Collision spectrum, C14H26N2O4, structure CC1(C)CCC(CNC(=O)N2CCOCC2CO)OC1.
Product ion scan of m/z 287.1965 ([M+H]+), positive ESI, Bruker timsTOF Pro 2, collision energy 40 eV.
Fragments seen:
ABUNDANT, over 30% at m/z 118.0866 [C5H12NO2+] / 100.0760 [C5H10NO+].
LESS ABUNDANT, 5 to 30% at m/z 144.1387 [C8H18NO+] / 144.0659 [C6H10NO3+] / 114.0553 [C5H8NO2+] / 109.1017 [C8H13+] / 103.0547 / 86.0605 [C4H8NO+] / 70.0650 [C4H8N+].
LOW ABUNDANCE, up to 5% at m/z 70.0280 [C3H4NO+] / 67.0542 [C5H7+].
CCS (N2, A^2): 170.9
